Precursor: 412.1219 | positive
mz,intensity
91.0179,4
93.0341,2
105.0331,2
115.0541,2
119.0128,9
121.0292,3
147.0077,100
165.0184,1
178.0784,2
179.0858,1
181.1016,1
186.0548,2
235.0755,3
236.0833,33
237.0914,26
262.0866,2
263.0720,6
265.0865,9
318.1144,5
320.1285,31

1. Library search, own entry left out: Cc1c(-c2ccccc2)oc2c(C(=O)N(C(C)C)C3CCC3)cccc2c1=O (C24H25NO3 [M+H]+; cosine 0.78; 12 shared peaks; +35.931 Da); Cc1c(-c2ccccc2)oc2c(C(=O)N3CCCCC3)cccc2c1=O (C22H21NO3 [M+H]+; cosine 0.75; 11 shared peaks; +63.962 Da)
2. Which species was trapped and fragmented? [M+H]+
3. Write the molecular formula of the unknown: C22H21NO5S
4. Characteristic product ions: 105.0331 = benzoyl
5. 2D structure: Cc1c(-c2ccccc2)oc2c(C(=O)NCC3CCS(=O)(=O)C3)cccc2c1=O
6. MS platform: Bruker timsTOF Pro 2
7. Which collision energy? 60 eV
8. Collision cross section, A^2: 188.0
